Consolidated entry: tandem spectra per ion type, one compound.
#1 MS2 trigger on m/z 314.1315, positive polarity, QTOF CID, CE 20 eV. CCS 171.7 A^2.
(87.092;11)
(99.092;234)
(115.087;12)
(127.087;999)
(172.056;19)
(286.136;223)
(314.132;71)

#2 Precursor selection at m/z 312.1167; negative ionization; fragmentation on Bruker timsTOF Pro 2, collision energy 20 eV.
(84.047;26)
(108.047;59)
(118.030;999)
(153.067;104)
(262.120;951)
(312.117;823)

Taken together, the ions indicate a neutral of 313.1242 from 314.1315 as [M+H]+; 313.1240 from 312.1167 as [M-H]-.
Formula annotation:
C14H17F2N3O3
Assign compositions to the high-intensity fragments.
from the [M-H]- precursor, 262.120 C13H16N3O3-; 153.067 C7H9N2O2-; 118.030 C7H4NO-
Candidate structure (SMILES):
CC(C(=O)Nc1ccc(OC(F)F)cc1)N1CCNC(=O)C1
